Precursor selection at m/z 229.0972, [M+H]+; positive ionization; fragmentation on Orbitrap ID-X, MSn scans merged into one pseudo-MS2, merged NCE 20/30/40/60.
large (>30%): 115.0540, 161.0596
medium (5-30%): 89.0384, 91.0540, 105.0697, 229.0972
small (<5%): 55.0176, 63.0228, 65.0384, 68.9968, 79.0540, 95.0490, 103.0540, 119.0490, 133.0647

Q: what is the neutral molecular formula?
C13H12N2O2
Best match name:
ozagrel
What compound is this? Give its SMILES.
O=C(O)C=Cc1ccc(Cn2ccnc2)cc1
